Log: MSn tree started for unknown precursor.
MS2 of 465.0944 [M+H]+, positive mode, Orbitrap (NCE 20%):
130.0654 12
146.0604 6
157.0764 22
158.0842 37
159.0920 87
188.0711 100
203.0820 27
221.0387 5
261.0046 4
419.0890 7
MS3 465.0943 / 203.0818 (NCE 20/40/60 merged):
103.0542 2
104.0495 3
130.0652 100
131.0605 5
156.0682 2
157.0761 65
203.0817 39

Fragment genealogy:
C24H21N2O4S2+, minus C13H10O2S2 gives C11H11N2O2+
Q: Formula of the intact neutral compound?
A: C24H20N2O4S2
Q: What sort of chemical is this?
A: Carboxylic acids and derivatives / Amino acids, peptides, and analogues
Q: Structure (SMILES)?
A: Cc1ccc(C#Cc2ccc(S(=O)(=O)NC(Cc3c[nH]c4ccccc34)C(=O)O)s2)cc1
